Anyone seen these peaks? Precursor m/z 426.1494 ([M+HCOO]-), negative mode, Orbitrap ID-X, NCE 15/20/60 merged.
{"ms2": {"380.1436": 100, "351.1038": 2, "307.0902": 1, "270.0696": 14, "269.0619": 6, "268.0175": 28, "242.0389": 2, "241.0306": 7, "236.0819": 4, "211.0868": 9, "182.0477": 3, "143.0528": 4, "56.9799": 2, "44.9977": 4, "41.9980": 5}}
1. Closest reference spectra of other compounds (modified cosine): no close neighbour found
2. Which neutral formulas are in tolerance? C21H23N3O2S (+0.3 ppm), C21H20F5N (-1.0 ppm), C18H27ClF3NS (+1.9 ppm), C10H23ClF3N7O3 (+2.4 ppm), C23H24ClNO2 (+4.3 ppm); 50 CHNOPSFCl formulas within 5 ppm
3. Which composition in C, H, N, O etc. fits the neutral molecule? C21H23N3O2S
4. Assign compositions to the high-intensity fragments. 380.1436 C21H22N3O2S-; 270.0696 C14H12N3OS-; 268.0175 C13H6N3O2S-; 211.0868 C13H11N2O-; 41.9980 CNO-
5. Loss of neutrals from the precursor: CH2O2 (formic acid from the adduct) to 380.1436
6. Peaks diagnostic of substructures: 41.9980 = cyanate
7. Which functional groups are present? amide, lactam, benzene ring, pyridine
8. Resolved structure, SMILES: CCN1C(=O)c2cccnc2Sc2cc(NC(=O)C3CCCCC3)ccc21
9. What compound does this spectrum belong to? N-(6-ETHYL-5-OXO-5,6-DIHYDROPYRIDO[2,3-B][1,5]BENZOTHIAZEPIN-9-YL)CYCLOHEXANECARBOXAMIDE
